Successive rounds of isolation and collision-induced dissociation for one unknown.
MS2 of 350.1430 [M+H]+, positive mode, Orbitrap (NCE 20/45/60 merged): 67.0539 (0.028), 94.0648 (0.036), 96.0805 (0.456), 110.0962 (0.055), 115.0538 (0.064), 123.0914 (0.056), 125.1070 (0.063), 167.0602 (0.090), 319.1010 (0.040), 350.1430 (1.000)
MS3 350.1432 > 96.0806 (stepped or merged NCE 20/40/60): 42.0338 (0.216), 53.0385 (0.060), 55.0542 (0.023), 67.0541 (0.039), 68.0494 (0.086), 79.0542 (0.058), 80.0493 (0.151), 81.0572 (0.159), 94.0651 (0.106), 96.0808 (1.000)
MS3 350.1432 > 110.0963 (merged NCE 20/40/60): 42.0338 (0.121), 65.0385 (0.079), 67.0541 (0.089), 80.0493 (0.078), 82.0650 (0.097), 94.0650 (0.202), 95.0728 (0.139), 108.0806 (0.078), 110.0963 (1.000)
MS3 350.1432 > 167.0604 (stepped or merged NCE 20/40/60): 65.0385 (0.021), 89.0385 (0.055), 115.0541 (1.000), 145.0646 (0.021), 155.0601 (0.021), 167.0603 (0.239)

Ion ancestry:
C19H20N5S+ -(C13H10N4S)-> C6H10N+
- Formula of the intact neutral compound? C19H19N5S
- Identify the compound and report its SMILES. CN1CCC(c2nnc3sc(-c4ccc5ccccc5c4)nn23)CC1
